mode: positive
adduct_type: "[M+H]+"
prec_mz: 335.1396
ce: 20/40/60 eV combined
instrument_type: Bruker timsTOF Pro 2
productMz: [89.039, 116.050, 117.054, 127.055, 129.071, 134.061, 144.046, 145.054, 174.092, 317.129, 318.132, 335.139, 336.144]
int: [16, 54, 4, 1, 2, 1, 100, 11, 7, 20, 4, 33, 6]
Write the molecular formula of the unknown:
C20H18N2O3
Translate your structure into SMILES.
N#CCc1cccc(C(=O)N2CC(C(=O)O)C(c3ccccc3)C2)c1
